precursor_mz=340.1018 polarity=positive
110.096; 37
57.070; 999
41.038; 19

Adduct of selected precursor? [M+H]+
Molecular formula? C15H22BrN3O
Key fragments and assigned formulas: 110.096 C7H12N+; 57.070 C4H9+
List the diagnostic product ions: 57.070 = butyl cation
Molecular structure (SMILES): CC(C)(C)C(=O)N1C2CCC1CC(n1cc(Br)cn1)C2
Instrument: Orbitrap ID-X
CE: NCE 60
